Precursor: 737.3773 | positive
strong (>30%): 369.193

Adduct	[2M+H]+
Formula	C20H24N4O3
Fragments	369.193 C20H25N4O3+
Instrument	Bruker timsTOF Pro 2
Collision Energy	20 eV
Ccs	265.6
